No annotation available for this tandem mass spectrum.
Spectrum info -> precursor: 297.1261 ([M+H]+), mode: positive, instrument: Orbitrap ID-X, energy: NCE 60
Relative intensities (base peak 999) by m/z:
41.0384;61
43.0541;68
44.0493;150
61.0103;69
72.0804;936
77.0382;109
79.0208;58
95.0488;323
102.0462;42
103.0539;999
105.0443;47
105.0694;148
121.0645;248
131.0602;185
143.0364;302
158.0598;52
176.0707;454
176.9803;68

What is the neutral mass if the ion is [M+H]+? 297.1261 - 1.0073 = 296.1188 Da.
Filtering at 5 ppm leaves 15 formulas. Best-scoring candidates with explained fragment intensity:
C9H21ClN6OS +0.7 ppm, 57%
C15H13FN6 +0.8 ppm, 64%
C8H21N6O2PS +1.3 ppm, 70%
C14H20N2O3S -2.2 ppm, 98%
C12H14F2N6O -3.0 ppm, 85%
Looks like C14H20N2O3S is the answer: fragments fit, -2.2 ppm, RDBE 6.
Assign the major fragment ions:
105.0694 C8H9+, loss of C6H12N2O3S
103.0539 C8H7+, loss of C6H14N2O3S
77.0382 C6H5+, loss of C8H16N2O3S; phenyl
72.0804 C4H10N+, loss of C10H11NO3S
44.0493 C2H6N+, loss of C12H15NO3S
43.0541 C3H7+, loss of C11H14N2O3S
41.0384 C3H5+, loss of C11H16N2O3S
Fragment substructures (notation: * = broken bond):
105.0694 *c1ccc(C=C)cc1
103.0539 *c1ccc(C=C)cc1
77.0382 *c1ccc(*)cc1
72.0804 *CN(*)CCC
Candidate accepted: C(CC)N(CC(=O)NC)S(=O)(=O)c1ccc(C=C)cc1, C14H20N2O3S.
